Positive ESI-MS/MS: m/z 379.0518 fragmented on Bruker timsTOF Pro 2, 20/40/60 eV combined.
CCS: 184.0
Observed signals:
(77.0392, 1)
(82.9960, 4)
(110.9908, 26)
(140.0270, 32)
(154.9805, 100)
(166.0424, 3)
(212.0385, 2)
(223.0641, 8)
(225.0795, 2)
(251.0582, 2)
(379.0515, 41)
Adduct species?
[M+H]+
Identify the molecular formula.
C17H15ClN2O4S
Identify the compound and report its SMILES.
CN(C(=O)c1ccc(C(=O)O)s1)C1CCN(c2ccccc2Cl)C1=O
